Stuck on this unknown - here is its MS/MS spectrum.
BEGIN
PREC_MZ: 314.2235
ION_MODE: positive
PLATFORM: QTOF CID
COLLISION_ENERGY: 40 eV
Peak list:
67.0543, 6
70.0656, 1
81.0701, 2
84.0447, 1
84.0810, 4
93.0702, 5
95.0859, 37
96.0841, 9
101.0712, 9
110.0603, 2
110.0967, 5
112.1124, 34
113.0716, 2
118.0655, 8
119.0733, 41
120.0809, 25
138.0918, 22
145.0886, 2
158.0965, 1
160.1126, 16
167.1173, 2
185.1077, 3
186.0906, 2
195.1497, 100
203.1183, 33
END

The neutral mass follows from [M+H]+ as 314.2235 - 1.0073 = 313.2162 Da.
Q: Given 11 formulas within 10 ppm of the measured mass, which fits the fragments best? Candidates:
C16H28FN3O2 -1.1 ppm, 80%
C19H27N3O +2.6 ppm, 97%
C9H25F2N9O +3.9 ppm, 65%
C16H31N3OS -8.2 ppm, 80%
Result: C19H27N3O explains the most MS/MS signal at +2.6 ppm, RDBE 8.
MS2 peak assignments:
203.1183 C12H15N2O+, loss of C7H13N
195.1497 C11H19N2O+, loss of C8H9N
119.0733 C8H9N+, loss of C11H19N2O
112.1124 C7H14N+, loss of C12H14N2O
95.0859 C7H11+, loss of C12H17N3O
Give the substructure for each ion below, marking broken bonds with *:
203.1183 *C(=O)NCC(C)N1CCc2ccccc21
195.1497 *C(C)CNC(=O)N1CCCC2(CC2)C1
119.0733 *N1CCc2ccccc21
112.1124 *N1CCCC2(CC2)C1
Solution: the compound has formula C19H27N3O and SMILES CC(CNC(=O)N1CCCC2(CC2)C1)N1CCc2ccccc21.
